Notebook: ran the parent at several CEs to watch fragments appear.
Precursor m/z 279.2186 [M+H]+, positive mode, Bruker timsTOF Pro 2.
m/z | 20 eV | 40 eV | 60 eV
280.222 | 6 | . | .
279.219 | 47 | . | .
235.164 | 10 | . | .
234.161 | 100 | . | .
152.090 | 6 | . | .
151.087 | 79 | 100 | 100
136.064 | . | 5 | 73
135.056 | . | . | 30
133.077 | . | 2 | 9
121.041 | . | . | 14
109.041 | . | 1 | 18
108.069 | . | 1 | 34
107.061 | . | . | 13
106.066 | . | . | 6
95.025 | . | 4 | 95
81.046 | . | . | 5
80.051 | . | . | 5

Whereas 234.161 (C13H20N3O+) is the most intense fragment under gentle conditions, 151.087 (C8H11N2O+) prevails under harsh ones.
Q: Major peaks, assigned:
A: 234.161 C13H20N3O+; 151.087 C8H11N2O+; 136.064 C7H8N2O+; 135.056 C7H7N2O+; 109.041 C5H5N2O+; 108.069 C6H8N2+; 107.061 C6H7N2+; 95.025 C4H3N2O+
Q: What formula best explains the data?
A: C15H26N4O
Q: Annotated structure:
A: CN(C)C(CNC(=O)c1c[nH]nc1C(C)(C)C)C1CC1
